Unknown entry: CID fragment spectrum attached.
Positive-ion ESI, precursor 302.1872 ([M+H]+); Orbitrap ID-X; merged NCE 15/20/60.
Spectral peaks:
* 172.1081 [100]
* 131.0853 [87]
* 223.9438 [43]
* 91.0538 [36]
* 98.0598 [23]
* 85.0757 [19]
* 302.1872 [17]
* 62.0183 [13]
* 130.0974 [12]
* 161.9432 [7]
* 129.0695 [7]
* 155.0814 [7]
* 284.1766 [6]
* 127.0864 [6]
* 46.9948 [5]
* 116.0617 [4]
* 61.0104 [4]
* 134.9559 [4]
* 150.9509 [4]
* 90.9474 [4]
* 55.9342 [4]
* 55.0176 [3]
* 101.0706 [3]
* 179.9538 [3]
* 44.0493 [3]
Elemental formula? C17H23N3O2
Structure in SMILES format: c12ccccc1CCCC2NC(=O)CN1CCNC(=O)CC1
